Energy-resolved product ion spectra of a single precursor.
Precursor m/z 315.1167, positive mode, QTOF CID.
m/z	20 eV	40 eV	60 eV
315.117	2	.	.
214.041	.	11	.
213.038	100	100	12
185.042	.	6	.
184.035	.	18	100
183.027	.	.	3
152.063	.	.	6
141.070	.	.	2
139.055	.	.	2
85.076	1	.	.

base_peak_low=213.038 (C13H9OS+); base_peak_high=184.035 (C12H8S+)
ADDUCT: [M+H]+
FRAGMENTS: 213.038 C13H9OS+, 184.035 C12H8S+
FORMULA: C17H18N2O2S
SMILES: NC(=O)CCCNC(=O)c1ccccc1Sc1ccccc1
